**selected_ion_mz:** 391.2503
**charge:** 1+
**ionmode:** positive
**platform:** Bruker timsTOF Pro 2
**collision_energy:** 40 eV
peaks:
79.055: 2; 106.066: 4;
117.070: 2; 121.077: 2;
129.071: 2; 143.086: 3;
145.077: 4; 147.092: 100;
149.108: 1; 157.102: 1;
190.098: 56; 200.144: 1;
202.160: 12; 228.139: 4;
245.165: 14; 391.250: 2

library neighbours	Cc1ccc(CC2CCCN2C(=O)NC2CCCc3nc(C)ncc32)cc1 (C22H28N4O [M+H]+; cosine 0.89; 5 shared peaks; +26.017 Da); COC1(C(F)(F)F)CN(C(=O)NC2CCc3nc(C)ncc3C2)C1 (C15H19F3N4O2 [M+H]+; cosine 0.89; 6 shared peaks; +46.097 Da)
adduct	[M+H]+
candidate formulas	C13H33ClF2N8O (-0.9 ppm), C24H30N4O (+2.7 ppm), C20H35FO6 (+3.2 ppm), C23H34O5 (+6.1 ppm), C16H29F3N8 (-9.5 ppm); 38 CHNOPSFCl formulas within 10 ppm
formula	C24H30N4O
smiles	C1CCc2nc(C)ncc2C1NC(=O)N1CCC2(CCc3ccccc3C2)CC1
